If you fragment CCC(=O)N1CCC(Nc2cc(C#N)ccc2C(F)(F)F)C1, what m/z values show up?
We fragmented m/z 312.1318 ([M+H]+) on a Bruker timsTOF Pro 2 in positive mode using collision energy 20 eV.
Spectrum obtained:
256.1064 (100)
312.1327 (84)
236.1000 (66)
208.0692 (12)
216.0939 (10)
70.0657 (8)
126.0923 (3)
188.0616 (2)
